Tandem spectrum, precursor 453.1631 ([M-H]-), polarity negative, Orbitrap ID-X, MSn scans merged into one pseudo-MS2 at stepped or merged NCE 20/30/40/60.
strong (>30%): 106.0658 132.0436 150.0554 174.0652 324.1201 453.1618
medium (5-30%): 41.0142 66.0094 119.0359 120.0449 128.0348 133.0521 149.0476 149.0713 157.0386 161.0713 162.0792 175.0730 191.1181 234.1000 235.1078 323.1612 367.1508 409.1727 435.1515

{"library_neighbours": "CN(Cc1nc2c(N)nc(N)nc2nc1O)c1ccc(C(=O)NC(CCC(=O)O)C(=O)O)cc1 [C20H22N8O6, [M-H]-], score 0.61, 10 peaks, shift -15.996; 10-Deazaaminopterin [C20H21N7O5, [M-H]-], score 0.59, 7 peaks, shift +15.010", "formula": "C20H22N8O5", "fragments": "191.1181 C11H15N2O-, 150.0554 C8H8NO2-, 106.0658 C7H8N-", "rdbe": "14", "class": "Carboxylic acids and derivatives / Amino acids, peptides, and analogues", "groups": "carboxylic acid, amide, aniline nitrogen, benzene ring, pyrimidine", "smiles": "CN(Cc1cnc2nc(N)nc(N)c2n1)c1ccc(C(=O)NC(CCC(=O)O)C(=O)O)cc1", "name": "methotrexate"}
